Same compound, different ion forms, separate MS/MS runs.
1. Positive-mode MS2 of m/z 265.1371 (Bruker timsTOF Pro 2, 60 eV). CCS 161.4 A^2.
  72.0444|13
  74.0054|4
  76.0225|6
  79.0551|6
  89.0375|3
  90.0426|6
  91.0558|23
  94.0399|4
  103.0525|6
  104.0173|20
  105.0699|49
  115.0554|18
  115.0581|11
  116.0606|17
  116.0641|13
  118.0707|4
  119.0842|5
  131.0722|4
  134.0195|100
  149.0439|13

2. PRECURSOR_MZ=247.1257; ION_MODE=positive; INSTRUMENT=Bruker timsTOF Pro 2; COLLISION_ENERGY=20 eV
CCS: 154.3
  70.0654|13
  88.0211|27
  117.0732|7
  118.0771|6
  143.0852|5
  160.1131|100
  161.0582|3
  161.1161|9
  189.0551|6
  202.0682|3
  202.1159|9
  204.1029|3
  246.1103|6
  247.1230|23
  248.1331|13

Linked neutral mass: 264.1298 from 265.1371 as [M+H]+; 264.1290 from 247.1257 as [M+H-H2O]+
1. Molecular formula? C14H20N2OS
2. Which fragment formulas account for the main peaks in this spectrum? from the [M+H]+ precursor, 134.0195 C8H6S+, 115.0554 C9H7+, 105.0699 C8H9+, 104.0173 C3H6NOS+, 91.0558 C7H7+
3. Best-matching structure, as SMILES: CC(N)C(=O)N1CCSC(C)C1c1ccccc1
